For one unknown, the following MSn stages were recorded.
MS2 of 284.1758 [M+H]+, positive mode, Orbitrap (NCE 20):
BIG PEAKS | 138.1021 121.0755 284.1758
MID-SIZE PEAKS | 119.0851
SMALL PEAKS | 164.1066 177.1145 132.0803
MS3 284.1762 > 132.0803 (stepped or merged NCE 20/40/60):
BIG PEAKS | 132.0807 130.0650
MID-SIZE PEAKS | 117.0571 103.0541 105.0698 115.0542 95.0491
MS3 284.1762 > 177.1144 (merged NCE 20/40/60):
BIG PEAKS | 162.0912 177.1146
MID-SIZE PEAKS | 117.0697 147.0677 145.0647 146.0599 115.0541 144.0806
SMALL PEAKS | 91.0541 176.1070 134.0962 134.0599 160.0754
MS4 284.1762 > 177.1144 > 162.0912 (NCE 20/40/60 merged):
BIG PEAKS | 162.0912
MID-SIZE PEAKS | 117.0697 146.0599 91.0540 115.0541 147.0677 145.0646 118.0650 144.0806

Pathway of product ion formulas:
C17H22N3O+ -(C8H12N2O)-> C9H10N+
C17H22N3O+ -(C6H7N2)-> C11H15NO+ -(CH3)-> C10H12NO+
formula: C17H21N3O
smiles: N(C(=O)Cc1cccc(CC)c1)C1CCc2[nH]ncc2C1
